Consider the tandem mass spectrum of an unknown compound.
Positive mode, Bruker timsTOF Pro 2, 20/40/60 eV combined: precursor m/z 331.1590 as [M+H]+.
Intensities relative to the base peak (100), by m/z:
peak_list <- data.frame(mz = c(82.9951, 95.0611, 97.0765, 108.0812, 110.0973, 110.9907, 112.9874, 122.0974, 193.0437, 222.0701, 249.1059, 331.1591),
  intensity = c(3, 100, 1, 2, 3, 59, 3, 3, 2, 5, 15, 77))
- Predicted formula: C17H22N4OS
- Proposed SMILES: Cn1ccnc1CN(C(=O)c1cccs1)C1CC12CCNCC2
- What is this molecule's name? N-{6-azaspiro[2.5]octan-1-yl}-N-[(1-methyl-1H-imidazol-2-yl)methyl]thiophene-2-carboxamide
